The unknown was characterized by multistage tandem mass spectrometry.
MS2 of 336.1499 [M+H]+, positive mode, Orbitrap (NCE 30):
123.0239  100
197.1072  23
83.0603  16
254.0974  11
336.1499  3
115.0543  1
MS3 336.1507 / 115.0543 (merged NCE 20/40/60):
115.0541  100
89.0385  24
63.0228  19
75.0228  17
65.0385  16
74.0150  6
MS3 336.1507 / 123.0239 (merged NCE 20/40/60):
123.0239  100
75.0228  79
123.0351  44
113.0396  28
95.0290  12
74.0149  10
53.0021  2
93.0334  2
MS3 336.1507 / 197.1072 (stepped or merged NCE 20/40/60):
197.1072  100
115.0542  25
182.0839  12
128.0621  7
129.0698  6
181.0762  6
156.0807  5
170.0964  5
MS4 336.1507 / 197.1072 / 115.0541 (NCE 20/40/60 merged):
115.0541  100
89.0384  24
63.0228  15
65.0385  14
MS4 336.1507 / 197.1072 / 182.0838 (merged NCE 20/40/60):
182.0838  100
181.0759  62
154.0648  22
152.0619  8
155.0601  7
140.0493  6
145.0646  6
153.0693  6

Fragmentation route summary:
C20H19FN3O+, minus C11H12FN3O gives C9H7+
C20H19FN3O+, minus C13H15N3 gives C7H4FO+
C20H19FN3O+, minus C7H6FNO gives C13H13N2+, minus C4H6N2 gives C9H7+
C20H19FN3O+, minus C7H6FNO gives C13H13N2+, minus CH3 gives C12H10N2+
Question: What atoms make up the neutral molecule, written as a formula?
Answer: C20H18FN3O
Question: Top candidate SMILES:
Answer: Cn1cc(C2CN(C(=O)c3ccccc3F)Cc3ccccc32)cn1
